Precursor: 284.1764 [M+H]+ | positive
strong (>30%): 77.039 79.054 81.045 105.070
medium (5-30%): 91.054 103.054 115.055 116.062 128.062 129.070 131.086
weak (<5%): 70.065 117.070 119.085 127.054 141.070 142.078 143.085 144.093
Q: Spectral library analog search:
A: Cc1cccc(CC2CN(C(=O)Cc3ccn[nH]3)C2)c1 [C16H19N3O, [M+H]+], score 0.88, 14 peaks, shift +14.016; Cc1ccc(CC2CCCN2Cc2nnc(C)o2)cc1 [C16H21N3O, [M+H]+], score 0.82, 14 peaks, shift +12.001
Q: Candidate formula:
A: C17H21N3O
Q: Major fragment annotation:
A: 129.070 C10H9+, 115.055 C9H7+, 105.070 C8H9+, 103.054 C8H7+, 91.054 C7H7+, 81.045 C4H5N2+, 79.054 C6H7+, 77.039 C6H5+
Q: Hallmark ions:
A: 91.054 = benzyl/tropylium; 77.039 = phenyl
Q: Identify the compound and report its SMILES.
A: Cc1ccc(CC2CCCN2C(=O)Cn2cccn2)cc1
Q: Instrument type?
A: Bruker timsTOF Pro 2
Q: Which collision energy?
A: 60 eV
Q: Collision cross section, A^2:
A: 160.0
